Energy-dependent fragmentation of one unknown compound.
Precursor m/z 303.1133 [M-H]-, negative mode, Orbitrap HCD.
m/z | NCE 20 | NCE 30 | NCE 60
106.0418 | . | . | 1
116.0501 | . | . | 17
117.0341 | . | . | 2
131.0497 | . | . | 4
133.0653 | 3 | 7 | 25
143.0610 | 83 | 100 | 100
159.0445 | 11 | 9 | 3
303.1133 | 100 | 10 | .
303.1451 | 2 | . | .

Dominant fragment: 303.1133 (C19H15N2O2-) at low energy, 143.0610 (C9H7N2-) at high energy.
What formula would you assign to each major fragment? 159.0445 C10H7O2-; 143.0610 C9H7N2-; 133.0653 C9H9O-; 116.0501 C8H6N-
Write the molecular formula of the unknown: C19H16N2O2
Give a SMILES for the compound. O=C(Nc1cnc2ccccc2c1)C1CCOc2ccccc21
